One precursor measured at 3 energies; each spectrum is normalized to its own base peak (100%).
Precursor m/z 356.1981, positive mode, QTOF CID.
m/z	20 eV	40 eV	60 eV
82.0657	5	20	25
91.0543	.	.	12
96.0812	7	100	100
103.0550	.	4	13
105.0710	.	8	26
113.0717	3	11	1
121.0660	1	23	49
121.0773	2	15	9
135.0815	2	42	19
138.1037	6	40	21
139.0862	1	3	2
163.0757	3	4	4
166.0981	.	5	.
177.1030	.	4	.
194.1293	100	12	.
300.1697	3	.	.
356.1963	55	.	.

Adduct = [M+H-H2O]+
Formula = C18H24FN7O
Smiles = O=C(NCC12CCCC1CN(c1ccc3nnnn3n1)C2)C1(F)CCCC1
